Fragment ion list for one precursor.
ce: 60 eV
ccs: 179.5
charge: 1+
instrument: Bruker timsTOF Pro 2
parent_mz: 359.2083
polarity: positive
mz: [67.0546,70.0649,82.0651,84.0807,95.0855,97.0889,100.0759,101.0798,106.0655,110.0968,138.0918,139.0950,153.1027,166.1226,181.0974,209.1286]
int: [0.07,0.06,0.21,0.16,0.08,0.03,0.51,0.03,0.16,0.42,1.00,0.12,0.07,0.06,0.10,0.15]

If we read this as [M+H]+, the neutral should be 359.2083 - 1.0073 = 358.2010 Da.
Against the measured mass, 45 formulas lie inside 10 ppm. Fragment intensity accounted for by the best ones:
C19H26N4O3 +1.5 ppm, 92%
C16H27FN4O4 -1.7 ppm, 94%
C17H31N2O4P -3.1 ppm, 92%
C12H23FN10O2 +5.8 ppm, 94%
Tied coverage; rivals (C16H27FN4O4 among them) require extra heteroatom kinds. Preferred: C19H26N4O3, +1.5 ppm, RDBE 9.
Annotated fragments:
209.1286 C11H17N2O2+, loss of C8H10N2O
138.0918 C8H12NO+, loss of C11H15N3O2
110.0968 C7H12N+, loss of C12H15N3O3
106.0655 C7H8N+, loss of C12H19N3O3
100.0759 C5H10NO+, loss of C14H17N3O2
84.0807 C5H10N+, loss of C14H17N3O3; tetrahydropyridinium (piperidine type)
82.0651 C5H8N+, loss of C14H19N3O3
It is N-[(4-carbamoylphenyl)methyl]-2-oxo-[1,4'-bipiperidine]-1'-carboxamide, C19H26N4O3; SMILES string NC(=O)c1ccc(CNC(=O)N2CCC(N3CCCCC3=O)CC2)cc1.
